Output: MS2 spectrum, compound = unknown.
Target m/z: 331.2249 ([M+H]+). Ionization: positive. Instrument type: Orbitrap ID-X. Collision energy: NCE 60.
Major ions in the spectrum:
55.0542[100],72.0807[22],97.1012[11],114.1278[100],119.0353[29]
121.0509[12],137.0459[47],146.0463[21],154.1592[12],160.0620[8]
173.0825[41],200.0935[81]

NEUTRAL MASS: 330.2168
PRECURSOR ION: C17H27N6O+
FRAGMENTS: 200.0935 C10H10N5+, 119.0353 C5H3N4+, 114.1278 C7H16N+, 72.0807 C4H10N+, 55.0542 C4H7+
FORMULA: C17H26N6O
SMILES: CC1CC(C)CN(C(C)(C)CNC(=O)c2ncnc3nc[nH]c23)C1
